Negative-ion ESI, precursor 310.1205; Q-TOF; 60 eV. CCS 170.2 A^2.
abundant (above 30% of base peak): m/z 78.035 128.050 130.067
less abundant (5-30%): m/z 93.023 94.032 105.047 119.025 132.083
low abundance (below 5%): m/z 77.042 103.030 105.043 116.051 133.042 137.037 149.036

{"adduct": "[M-H]-", "formula": "C17H17N3O3", "smiles": "O=C(NCC(=O)N1CCCc2ccccc21)c1cccnc1O", "name": "2-hydroxy-N-[2-oxo-2-(1,2,3,4-tetrahydroquinolin-1-yl)ethyl]pyridine-3-carboxamide"}
